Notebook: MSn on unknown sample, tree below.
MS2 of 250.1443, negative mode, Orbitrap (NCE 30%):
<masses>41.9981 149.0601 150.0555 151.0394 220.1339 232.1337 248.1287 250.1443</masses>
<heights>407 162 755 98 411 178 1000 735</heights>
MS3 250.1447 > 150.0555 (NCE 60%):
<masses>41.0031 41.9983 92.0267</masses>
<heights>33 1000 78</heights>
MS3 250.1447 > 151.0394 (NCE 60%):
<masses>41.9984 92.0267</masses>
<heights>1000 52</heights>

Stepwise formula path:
C14H20NO3- -(C6H12O)-> C8H8NO2-
Question: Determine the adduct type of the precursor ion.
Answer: [M-H]-
Question: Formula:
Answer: C14H21NO3
Question: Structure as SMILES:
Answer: COc1cccc(C(=O)NC(CO)CC(C)C)c1
